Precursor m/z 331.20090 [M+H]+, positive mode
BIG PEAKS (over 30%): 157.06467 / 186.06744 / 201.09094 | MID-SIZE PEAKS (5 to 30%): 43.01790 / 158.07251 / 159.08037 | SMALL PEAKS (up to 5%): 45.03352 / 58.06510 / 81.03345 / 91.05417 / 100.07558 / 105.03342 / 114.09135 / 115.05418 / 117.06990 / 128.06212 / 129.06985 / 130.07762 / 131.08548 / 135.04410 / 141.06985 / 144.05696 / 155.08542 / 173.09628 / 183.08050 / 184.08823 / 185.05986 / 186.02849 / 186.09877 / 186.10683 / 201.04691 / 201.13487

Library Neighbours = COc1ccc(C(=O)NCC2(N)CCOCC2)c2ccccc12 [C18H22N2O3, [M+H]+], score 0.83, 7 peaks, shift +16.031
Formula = C19H26N2O3
Fragments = 201.09094 C13H13O2+, 186.06744 C12H10O2+, 158.07251 C11H10O+, 157.06467 C11H9O+, 43.01790 C2H3O+
Smiles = CC(O)c1ccc(-c2ccc(CNCCN3CCOCC3)o2)cc1
Instrument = Orbitrap ID-X
Collision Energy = 60% (normalized)
